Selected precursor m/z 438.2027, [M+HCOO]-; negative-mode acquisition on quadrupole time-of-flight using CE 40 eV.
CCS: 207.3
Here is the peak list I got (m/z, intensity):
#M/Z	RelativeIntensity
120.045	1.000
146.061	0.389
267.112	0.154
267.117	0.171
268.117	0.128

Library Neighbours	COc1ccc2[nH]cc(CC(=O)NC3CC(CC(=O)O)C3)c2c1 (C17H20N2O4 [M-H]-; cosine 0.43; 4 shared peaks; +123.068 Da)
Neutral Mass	393.2052
Candidate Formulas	C23H27N3O3 (-1.9 ppm), C10H26F3N9O4 (-3.8 ppm), C13H28FN9O2S (-6.5 ppm), C17H29F2N3O5 (-7.7 ppm), C18H33F2N3S2 (-9.9 ppm); 62 CHNOPSFCl formulas within 10 ppm
Formula	C23H27N3O3
Fragments	267.112 C16H15N2O2-, 146.061 C9H8NO-, 120.045 C7H6NO-
Smiles	O=C(CC(NC(=O)c1ccccc1)c1ccccc1)NCCC(=O)N1CCCC1
Name	N-[3-oxo-3-(pyrrolidin-1-yl)propyl]-3-phenyl-3-(phenylformamido)propanamide
